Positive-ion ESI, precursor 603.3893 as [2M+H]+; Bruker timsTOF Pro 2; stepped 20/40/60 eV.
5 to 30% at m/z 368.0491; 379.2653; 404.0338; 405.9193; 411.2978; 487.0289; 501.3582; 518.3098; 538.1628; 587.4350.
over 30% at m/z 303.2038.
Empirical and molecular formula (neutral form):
C16H23N5O
Any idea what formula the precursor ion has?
C32H47N10O2+
